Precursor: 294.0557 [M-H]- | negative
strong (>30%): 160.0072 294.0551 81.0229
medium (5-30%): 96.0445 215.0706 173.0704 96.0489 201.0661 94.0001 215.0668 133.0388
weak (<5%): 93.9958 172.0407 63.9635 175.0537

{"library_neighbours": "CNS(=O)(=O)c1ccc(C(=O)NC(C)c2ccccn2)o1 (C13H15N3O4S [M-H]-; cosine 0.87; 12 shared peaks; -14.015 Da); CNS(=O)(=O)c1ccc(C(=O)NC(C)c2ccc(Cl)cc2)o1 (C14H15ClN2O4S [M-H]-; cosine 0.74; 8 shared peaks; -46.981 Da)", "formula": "C12H13N3O4S", "fragments": "160.0072 C5H6NO3S-; 96.0445 C5H6NO-; 81.0229 C4H3NO-", "smiles": "CNS(=O)(=O)c1ccc(C(=O)NCc2ccccn2)o1", "instrument": "Bruker timsTOF Pro 2", "collision_energy": "20 eV", "ccs": "172.4"}
